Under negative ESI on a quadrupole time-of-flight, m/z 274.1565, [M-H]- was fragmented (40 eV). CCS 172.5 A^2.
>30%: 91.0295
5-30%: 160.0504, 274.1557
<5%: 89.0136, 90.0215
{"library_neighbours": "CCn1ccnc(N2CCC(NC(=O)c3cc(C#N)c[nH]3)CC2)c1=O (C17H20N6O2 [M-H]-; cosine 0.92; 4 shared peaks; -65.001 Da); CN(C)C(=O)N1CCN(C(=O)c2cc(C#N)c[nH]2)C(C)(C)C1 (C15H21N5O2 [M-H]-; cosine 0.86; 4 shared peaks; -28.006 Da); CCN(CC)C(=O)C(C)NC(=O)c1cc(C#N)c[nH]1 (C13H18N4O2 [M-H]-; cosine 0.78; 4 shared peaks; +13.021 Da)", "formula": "C15H21N3O2", "smiles": "CC(C)(C)C1OCCC1CNC(=O)c1ccc(C#N)[nH]1", "name": "N-{[(2S,3R)-2-tert-butyloxolan-3-yl]methyl}-5-cyano-1H-pyrrole-2-carboxamide"}
